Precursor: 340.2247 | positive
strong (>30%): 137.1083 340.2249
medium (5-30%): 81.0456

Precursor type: [M+H]+
Assigned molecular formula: C18H25N7
Q: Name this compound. 1-[(1-tert-butyl-1H-pyrazol-4-yl)methyl]-N-{imidazo[1,2-b]pyridazin-6-yl}pyrrolidin-3-amine
Suggested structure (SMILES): CC(C)(C)n1cc(CN2CCC(Nc3ccc4nccn4n3)C2)cn1
Instrument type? Bruker timsTOF Pro 2
Collision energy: 20 eV
CCS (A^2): 184.3
